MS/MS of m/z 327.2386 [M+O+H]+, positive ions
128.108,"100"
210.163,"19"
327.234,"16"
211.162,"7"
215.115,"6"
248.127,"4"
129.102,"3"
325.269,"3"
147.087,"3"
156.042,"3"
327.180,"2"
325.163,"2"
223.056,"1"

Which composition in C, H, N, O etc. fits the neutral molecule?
C16H30N4O2
Substance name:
N-cyclopropyl-2-{4-[2-(3-methylmorpholin-4-yl)ethyl]piperazin-1-yl}acetamide
Compound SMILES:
C1CC1NC(=O)CN1CCN(CCN2CCOCC2C)CC1
Instrument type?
Bruker timsTOF Pro 2
Energy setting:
20 eV
Collision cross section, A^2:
182.7
